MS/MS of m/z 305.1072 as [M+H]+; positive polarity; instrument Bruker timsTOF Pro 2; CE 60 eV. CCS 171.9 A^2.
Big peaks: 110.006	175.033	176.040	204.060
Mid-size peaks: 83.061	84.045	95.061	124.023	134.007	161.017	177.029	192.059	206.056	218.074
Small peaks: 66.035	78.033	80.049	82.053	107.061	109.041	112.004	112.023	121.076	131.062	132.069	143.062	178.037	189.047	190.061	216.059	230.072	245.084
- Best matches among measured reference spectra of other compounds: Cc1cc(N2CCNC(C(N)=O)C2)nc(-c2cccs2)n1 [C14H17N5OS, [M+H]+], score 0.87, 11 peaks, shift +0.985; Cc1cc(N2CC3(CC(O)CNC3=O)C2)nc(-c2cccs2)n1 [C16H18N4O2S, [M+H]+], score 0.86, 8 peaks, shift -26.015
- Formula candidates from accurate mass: C14H16N4O2S (+1.7 ppm), C11H22F2O3S2 (+6.8 ppm), C9H22FN2O4PS (-7.5 ppm), C11H18Cl2N6 (+9.6 ppm); 51 CHNOPSFCl formulas within 10 ppm
- Which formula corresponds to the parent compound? C14H16N4O2S
- Parent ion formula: C14H17N4O2S+
- Sum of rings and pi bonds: 9
- Candidate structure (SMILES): Cc1cc(N2CC(=O)NC(CO)C2)nc(-c2cccs2)n1
